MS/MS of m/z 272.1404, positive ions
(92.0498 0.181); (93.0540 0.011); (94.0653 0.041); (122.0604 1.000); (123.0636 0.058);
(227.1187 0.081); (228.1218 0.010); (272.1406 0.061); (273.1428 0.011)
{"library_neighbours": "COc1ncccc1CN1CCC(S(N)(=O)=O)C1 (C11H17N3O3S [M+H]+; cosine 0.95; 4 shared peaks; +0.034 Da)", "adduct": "[M+H]+", "formula": "C15H17N3O2", "precursor_ion": "C15H18N3O2+", "fragments": "227.1187 C14H15N2O+; 122.0604 C7H8NO+; 92.0498 C6H6N+", "smiles": "COc1ncccc1CNC(C(N)=O)c1ccccc1", "name": "2-{[(2-methoxypyridin-3-yl)methyl]amino}-2-phenylacetamide", "instrument": "Bruker timsTOF Pro 2", "collision_energy": "20 eV", "ccs": "160.3"}
